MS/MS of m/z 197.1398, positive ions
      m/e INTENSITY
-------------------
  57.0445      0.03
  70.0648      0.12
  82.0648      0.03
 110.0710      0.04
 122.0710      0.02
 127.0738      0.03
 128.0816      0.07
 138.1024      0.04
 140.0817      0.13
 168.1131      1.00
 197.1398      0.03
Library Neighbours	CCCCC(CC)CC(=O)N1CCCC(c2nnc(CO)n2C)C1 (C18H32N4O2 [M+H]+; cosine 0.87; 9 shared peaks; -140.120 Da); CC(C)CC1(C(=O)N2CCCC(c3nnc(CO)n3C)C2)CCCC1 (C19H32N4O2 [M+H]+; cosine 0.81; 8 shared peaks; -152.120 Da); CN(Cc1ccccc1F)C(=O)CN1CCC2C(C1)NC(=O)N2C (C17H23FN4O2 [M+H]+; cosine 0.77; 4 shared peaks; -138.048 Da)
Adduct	[M+H]+
Formula	C9H16N4O
Fragments	168.1131 C8H14N3O+, 140.0817 C6H10N3O+, 138.1024 C7H12N3+, 128.0816 C5H10N3O+, 70.0648 C4H8N+
Smiles	Cn1c(CO)nnc1C1CCCNC1
Instrument	Orbitrap ID-X
Collision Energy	NCE 45%
